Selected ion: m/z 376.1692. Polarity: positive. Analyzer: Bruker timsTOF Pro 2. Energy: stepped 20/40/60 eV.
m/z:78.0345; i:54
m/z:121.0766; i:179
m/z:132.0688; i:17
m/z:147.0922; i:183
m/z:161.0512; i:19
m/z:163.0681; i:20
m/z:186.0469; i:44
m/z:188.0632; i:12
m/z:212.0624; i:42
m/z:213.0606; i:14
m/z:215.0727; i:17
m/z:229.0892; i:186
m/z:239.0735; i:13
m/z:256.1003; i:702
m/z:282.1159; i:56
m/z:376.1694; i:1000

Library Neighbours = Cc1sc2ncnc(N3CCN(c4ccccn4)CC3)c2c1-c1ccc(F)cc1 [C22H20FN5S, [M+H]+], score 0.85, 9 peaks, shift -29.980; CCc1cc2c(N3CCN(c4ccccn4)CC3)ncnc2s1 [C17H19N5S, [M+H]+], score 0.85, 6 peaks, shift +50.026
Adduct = [M+H]+
Neutral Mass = 375.1608
Candidate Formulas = C19H22F5NO (-0.6 ppm), C20H18FN7 (+3.1 ppm), C16H32ClF2NS2 (-3.6 ppm), C21H26ClNO3 (+4.8 ppm), C15H26F4NO3P (+8.7 ppm); 80 CHNOPSFCl formulas within 10 ppm
Formula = C20H18FN7
Fragments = 282.1159 C15H13FN5+; 256.1003 C13H11FN5+; 147.0922 C9H11N2+; 121.0766 C7H9N2+; 78.0345 C5H4N+
Smiles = Fc1ccc(-n2ncc3c(N4CCN(c5ccccn5)CC4)ncnc32)cc1
